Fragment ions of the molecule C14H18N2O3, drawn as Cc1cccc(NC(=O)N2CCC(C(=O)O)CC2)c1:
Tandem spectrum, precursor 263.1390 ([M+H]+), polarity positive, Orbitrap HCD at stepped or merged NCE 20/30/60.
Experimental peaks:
strong (>30%): 263.1385 [C14H19N2O3+] 130.0861 [C6H12NO2+] 112.0754 [C6H10NO+] 84.0804 [C5H10N+]
medium (5-30%): 156.0653 [C7H10NO3+] 94.0648 [C6H8N+] 67.0539 [C5H7+] 56.0492 [C3H6N+]
